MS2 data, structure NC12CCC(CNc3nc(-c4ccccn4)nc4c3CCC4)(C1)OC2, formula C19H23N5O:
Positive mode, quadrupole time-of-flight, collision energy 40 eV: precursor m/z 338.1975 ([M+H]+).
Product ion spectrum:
81.0700;0.07 [C6H9+]
91.0542;0.03 [C7H7+]
108.0812;0.04 [C7H10N+]
126.0919;0.04 [C7H12NO+]
196.0877;0.10 [C12H10N3+]
211.0984;0.05 [C12H11N4+]
212.1052;0.06
213.1141;1.00 [C12H13N4+]
214.0984;0.03 [C12H12N3O+]
225.1139;0.05 [C13H13N4+]
289.1437;0.02 [C18H17N4+]
290.1522;0.05 [C18H18N4+]
291.1600;0.06 [C18H19N4+]
303.1610;0.07 [C19H19N4+]
321.1708;0.17 [C19H21N4O+]
338.1971;0.15 [C19H24N5O+]
